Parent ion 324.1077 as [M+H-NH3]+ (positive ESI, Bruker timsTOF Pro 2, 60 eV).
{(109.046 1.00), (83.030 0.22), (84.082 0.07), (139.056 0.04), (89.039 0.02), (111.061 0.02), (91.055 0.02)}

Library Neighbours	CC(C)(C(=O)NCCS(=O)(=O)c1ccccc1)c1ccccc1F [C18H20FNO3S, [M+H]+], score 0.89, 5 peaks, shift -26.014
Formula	C16H21FN2O3S
Fragments	109.046 C7H6F+, 84.082 C5H10N+, 83.030 C5H4F+
Diagnostic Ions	109.046 = fluorobenzyl, 84.082 = tetrahydropyridinium (piperidine type)
Groups	amide; methoxy; thioether; benzene ring; piperidine; aryl fluoride
Smiles	O(C)c1ccc(F)cc1CSCC(=O)N1CCCCC1C(N)=O
